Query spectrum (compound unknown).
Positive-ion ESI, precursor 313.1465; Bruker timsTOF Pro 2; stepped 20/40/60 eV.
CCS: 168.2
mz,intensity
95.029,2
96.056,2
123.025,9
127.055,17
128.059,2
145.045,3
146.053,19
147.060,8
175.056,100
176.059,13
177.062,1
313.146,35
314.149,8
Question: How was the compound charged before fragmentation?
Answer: [M+H]+
Question: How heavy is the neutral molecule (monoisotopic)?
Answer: 312.1386
Question: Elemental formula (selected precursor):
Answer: C17H18FN4O+
Question: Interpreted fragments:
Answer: 175.056 C11H8FO+, 146.053 C10H7F+, 127.055 C10H7+
Question: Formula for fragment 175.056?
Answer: C11H8FO+
Question: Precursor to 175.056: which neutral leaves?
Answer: C6H10N4
Question: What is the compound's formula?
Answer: C17H17FN4O
Question: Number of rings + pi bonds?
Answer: 11
Question: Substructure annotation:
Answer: secondary amine; benzene ring; furan; aryl fluoride
Question: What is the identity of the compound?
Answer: N-{[5-(2-fluorophenyl)furan-2-yl]methyl}-5H,6H,7H,8H-[1,2,4]triazolo[1,5-a]pyridin-6-amine
Question: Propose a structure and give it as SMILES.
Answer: n1cnn2c1CCC(NCc1ccc(-c3ccccc3F)o1)C2
